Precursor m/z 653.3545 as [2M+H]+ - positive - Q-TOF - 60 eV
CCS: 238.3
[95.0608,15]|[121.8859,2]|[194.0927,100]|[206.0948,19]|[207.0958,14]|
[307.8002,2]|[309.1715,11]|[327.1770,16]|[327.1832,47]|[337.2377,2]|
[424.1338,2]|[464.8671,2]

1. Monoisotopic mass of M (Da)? 326.1743
2. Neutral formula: C18H22N4O2
3. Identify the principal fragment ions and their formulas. 327.1832 C18H23N4O2+; 309.1715 C18H21N4O+; 194.0927 C9H12N3O2+; 95.0608 C5H7N2+
4. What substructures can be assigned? amide; lactam; benzene ring; imidazole
5. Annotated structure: CCc1ccc(N2CC(C(=O)NCCc3ncc[nH]3)CC2=O)cc1
